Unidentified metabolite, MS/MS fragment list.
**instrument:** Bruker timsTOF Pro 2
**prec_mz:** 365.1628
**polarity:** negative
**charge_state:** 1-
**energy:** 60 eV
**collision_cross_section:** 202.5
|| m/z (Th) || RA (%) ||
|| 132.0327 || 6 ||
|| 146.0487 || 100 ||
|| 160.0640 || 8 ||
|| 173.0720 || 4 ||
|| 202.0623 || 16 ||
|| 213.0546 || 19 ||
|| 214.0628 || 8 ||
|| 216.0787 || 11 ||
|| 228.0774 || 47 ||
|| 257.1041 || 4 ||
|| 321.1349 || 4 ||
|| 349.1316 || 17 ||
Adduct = [M-H]-
Neutral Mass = 366.1692
Precursor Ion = C20H21N4O3-
Fragments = 349.1316 C19H17N4O3-; 228.0774 C12H10N3O2-; 216.0787 C11H10N3O2-; 214.0628 C11H8N3O2-; 202.0623 C10H8N3O2-; 160.0640 C9H8N2O-; 146.0487 C8H6N2O-; 132.0327 C7H4N2O-
Formula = C20H22N4O3
Rdbe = 12
Groups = amide; methoxy; aniline nitrogen; benzene ring; piperazine; imidazole
Name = 6-[4-(3-methoxyphenyl)piperazine-1-carbonyl]-1-methyl-2,3-dihydro-1H-1,3-benzodiazol-2-one
Smiles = COc1cccc(N2CCN(C(=O)c3ccc4[nH]c(=O)n(C)c4c3)CC2)c1
